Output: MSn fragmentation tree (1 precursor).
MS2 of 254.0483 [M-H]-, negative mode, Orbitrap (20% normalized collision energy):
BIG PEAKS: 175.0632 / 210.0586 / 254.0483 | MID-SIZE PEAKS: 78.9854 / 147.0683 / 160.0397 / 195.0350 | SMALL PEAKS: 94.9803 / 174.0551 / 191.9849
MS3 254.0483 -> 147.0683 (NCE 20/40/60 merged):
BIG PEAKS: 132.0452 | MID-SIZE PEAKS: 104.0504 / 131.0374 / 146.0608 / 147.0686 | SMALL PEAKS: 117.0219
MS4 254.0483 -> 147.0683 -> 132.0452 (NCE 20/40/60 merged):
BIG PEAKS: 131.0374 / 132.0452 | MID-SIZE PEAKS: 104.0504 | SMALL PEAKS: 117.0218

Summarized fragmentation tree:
C11H12NO4S- -(C2H3O3S)-> C9H9NO- -(CH3)-> C8H6NO-
So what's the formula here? C11H13NO4S. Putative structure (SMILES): CC1Cc2cc(C(=O)O)ccc2N1S(C)(=O)=O.
